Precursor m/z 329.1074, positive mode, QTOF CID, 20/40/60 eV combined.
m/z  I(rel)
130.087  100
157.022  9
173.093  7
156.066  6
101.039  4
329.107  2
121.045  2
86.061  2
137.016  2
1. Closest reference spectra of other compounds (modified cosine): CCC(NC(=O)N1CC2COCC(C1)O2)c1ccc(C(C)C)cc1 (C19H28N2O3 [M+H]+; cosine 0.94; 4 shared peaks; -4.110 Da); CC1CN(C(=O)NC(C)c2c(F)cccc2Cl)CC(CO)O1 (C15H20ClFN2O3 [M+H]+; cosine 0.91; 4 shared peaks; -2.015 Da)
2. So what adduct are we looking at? [M+H]+
3. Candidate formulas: C8H18ClFN8OS (+1.3 ppm), C12H21FO7S (+2.8 ppm), C15H18ClFN2O3 (+3.4 ppm), C8H12F4N8O2 (-5.5 ppm); 73 CHNOPSFCl formulas within 10 ppm
4. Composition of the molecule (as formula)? C15H18ClFN2O3
5. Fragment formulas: 173.093 C7H13N2O3+, 157.022 C8H7ClF+, 130.087 C6H12NO2+
6. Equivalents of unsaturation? 7
7. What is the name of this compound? N-[(1S)-1-(2-chloro-4-fluorophenyl)ethyl]-3,9-dioxa-7-azabicyclo[3.3.1]nonane-7-carboxamide
8. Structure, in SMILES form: CC(NC(=O)N1CC2COCC(C1)O2)c1ccc(F)cc1Cl
